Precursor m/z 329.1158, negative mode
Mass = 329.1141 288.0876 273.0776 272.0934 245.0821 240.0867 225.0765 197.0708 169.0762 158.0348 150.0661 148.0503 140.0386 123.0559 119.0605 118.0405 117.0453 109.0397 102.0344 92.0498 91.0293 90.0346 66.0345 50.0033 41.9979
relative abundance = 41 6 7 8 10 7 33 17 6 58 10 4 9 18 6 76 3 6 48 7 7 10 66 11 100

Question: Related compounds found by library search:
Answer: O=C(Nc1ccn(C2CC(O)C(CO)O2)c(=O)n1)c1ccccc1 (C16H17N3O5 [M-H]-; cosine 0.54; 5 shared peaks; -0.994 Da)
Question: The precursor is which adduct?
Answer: [M-H]-
Question: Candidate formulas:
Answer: C16H23ClO5 (-1.0 ppm), C12H19ClF4N4 (-1.1 ppm), C11H20F2N2O7 (-2.4 ppm), C15H15FN6O2 (-3.0 ppm), C12H24FO7P (-3.9 ppm); 32 CHNOPSFCl formulas within 5 ppm
Question: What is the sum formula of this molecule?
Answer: C15H15FN6O2
Question: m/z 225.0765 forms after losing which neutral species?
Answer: C3H5FN2O
Question: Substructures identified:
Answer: amide, benzene ring, pyrrolidine
Question: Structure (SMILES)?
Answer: Cc1noc(C2CC(F)CN2C(=O)Cn2nnc3ccccc32)n1
Question: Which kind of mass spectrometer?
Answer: Orbitrap ID-X, MSn scans merged into one pseudo-MS2
Question: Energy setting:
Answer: NCE 15/20/40/60 merged
